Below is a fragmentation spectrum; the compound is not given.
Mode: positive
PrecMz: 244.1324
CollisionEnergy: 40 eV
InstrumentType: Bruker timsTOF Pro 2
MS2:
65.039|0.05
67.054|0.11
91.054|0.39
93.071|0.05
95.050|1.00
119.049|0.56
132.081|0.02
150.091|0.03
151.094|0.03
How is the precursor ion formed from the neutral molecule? [M+H]+. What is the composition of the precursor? C15H18NO2+. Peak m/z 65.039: C5H5+. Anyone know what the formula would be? C15H17NO2. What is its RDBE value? 8. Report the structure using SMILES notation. c1cc(C(=O)N(C)C(C)c2ccco2)ccc1C.
